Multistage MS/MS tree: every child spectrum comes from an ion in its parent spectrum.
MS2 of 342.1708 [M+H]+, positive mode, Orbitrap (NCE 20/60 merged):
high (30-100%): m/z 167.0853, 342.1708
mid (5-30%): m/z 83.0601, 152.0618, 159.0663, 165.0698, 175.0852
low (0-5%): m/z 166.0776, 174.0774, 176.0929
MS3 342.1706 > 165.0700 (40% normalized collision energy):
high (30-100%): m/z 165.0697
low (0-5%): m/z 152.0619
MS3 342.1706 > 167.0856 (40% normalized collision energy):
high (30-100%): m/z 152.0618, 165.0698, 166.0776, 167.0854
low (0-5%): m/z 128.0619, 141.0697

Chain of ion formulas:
C21H20N5+ -(C8H11N5)-> C13H9+
C21H20N5+ -(C8H9N5)-> C13H11+
FORMULA: C21H19N5
SMILES: Cc1nccn1-c1cc(NC(c2ccccc2)c2ccccc2)ncn1
